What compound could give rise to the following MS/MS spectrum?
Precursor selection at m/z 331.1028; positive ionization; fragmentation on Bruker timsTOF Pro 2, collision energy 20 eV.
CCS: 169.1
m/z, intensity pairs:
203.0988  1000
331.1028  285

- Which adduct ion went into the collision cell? [M+H]+
- Monoisotopic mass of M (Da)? 330.0951
- Formula, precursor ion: C16H16FN4OS+
- Which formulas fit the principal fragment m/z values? 203.0988 C12H12FN2+
- What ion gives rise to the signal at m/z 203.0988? C12H12FN2+
- What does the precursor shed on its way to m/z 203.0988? C4H4N2OS
- Molecular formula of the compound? C16H15FN4OS
- Index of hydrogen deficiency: 11
- What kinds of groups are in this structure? amide; tertiary amine; nitrile; benzene ring; pyrrolidine; thiazole; aryl fluoride
- Suggested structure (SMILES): N#Cc1cc(F)ccc1CN1CCCC1C(=O)Nc1nccs1
